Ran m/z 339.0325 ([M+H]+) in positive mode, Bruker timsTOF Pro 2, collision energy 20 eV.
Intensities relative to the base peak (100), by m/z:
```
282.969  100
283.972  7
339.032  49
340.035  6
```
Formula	C12H14BrF3N2O
Smiles	CC(C)(C)N(CC(F)(F)F)C(=O)c1cncc(Br)c1
